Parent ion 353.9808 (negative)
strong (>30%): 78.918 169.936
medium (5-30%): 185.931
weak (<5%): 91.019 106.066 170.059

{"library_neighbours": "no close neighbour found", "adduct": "[M-H]-", "formula": "C14H14BrNO3S", "smiles": "c1c(S(=O)(=O)Nc2ccccc2C)ccc(Br)c1OC", "name": "4-bromo-3-methoxy-N-(2-methylphenyl)benzene-1-sulfonamide", "instrument": "Bruker timsTOF Pro 2", "collision_energy": "60 eV", "ccs": "170.7"}
